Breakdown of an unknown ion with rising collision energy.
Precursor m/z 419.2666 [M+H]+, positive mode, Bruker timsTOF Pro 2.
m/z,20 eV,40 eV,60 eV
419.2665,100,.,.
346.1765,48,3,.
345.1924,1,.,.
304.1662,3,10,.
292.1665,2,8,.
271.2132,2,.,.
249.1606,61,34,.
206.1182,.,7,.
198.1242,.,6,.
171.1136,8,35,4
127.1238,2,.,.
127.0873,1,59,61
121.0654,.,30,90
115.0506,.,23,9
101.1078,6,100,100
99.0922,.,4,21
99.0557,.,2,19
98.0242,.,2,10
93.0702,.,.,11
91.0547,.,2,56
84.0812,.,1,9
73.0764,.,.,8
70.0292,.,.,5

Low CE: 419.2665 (C22H35N4O4+) most intense. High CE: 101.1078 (C5H13N2+) most intense.
Question: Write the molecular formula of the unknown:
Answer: C22H34N4O4
Question: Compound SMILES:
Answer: CCC(C)NC(=O)CCNC(=O)N1CCCN(C(=O)Cc2ccccc2OC)CC1
